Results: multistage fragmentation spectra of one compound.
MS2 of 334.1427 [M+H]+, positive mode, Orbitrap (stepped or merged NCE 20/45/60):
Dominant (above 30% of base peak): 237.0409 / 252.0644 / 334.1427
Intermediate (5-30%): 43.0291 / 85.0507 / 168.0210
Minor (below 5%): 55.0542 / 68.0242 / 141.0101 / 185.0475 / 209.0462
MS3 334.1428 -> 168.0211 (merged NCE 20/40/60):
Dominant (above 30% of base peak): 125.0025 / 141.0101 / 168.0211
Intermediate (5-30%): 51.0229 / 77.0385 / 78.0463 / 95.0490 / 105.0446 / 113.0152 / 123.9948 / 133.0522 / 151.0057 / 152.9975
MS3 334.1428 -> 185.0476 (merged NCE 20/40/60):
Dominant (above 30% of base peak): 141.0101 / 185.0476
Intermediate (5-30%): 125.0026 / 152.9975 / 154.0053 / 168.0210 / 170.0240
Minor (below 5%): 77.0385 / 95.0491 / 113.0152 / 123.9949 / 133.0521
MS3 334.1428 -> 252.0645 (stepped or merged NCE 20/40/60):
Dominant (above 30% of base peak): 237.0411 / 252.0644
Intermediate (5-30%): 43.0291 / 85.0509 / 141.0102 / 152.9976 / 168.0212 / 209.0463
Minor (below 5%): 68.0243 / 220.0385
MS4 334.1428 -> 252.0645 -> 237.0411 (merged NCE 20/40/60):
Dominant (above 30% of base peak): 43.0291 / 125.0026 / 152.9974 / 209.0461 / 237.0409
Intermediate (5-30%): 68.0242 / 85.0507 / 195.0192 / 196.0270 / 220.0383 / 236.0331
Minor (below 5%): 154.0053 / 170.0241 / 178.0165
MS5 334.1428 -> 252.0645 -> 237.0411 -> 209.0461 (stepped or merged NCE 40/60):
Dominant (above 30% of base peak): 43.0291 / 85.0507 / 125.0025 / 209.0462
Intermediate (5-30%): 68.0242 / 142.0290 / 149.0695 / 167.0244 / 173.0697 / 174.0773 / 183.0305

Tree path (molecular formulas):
C16H21ClN5O+ -(C6H10)-> C10H11ClN5O+ -(CH3)-> C9H8ClN5O+ -(CO)-> C8H8ClN5+
Predicted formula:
C16H20ClN5O
What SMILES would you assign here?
COc1ccc(Cl)cc1-c1nc(N)nc(NC2CCCCC2)n1
